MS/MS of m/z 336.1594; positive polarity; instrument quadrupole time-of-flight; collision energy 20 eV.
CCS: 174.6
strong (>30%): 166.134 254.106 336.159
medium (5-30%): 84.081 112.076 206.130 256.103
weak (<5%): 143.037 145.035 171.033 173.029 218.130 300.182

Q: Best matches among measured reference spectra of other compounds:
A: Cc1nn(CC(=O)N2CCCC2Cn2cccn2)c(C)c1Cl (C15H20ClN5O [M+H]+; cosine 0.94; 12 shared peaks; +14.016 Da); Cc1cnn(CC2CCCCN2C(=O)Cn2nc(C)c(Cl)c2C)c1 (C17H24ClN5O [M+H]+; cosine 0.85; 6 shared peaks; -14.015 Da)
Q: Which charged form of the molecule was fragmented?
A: [M+H]+
Q: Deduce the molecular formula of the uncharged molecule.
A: C16H22ClN5O
Q: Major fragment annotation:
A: 254.106 C12H17ClN3O+; 218.130 C12H16N3O+; 206.130 C11H16N3O+; 171.033 C7H8ClN2O+; 166.134 C9H16N3+; 143.037 C6H8ClN2+; 112.076 C6H10NO+; 84.081 C5H10N+
Q: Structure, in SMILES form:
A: Cc1cnn(CC2CCCN2C(=O)Cn2nc(C)c(Cl)c2C)c1
Q: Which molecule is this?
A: 2-(4-chloro-3,5-dimethyl-1H-pyrazol-1-yl)-1-{2-[(4-methyl-1H-pyrazol-1-yl)methyl]pyrrolidin-1-yl}ethan-1-one
